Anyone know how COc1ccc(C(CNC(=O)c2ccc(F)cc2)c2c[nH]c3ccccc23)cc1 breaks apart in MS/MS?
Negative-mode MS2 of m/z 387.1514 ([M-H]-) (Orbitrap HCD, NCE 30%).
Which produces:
strong (>30%): 138.035 220.075 [C15H10NO-]
medium (5-30%): 387.149 [C24H20FN2O2-] 41.998 [CNO-]
weak (<5%): 221.083 [C15H11NO-] 236.106 [C16H14NO-] 116.050 [C8H6N-] 250.086 [C16H12NO2-]
